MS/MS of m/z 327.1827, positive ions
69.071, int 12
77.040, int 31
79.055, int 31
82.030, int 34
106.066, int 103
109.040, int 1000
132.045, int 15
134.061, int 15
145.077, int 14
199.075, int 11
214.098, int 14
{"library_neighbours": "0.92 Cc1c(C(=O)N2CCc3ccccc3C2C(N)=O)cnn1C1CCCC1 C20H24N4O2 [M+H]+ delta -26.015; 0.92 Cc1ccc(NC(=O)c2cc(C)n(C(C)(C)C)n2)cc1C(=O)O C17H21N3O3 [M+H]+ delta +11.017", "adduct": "[M+H]+", "formula": "C18H22N4O2", "fragments": "109.040 C5H5N2O+, 106.066 C7H8N+, 82.030 C4H4NO+", "diagnostic_ions": "77.040 = phenyl", "smiles": "C1CCCCN1C(=O)c1cc(NC(=O)c2cn[nH]c2C)ccc1C", "instrument": "Bruker timsTOF Pro 2", "collision_energy": "60 eV", "ccs": "185.6"}
